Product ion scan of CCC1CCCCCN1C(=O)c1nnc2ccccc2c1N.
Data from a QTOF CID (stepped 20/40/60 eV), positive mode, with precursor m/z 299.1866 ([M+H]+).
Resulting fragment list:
strong (>30%): 299.187 [C17H23N4O+] 172.051 [C9H6N3O+] 117.045
medium (5-30%): 195.161 171.067 [C9H7N4+] 144.055 [C8H6N3+] 112.087 108.045 90.034
weak (<5%): 146.072 [C8H8N3+] 128.144 [C8H18N+] 126.128 [C8H16N+] 116.050 89.039 84.081 [C5H10N+]
